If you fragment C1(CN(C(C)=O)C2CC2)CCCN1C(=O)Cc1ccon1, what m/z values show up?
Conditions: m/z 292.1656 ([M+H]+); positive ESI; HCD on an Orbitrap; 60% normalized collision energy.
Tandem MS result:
(56.0492 49) (C3H6N+)
(58.0649 44) (C3H8N+)
(67.0538 160) (C5H7+)
(70.0647 65) (C4H8N+)
(82.0647 50) (C5H8N+)
(84.0804 1000) (C5H10N+)
(96.0804 108) (C6H10N+)
(100.0388 108)
(110.0233 121) (C5H4NO2+)
(126.0909 673) (C7H12NO+)
(165.1382 340) (C10H17N2+)
(193.0969 55) (C10H13N2O2+)
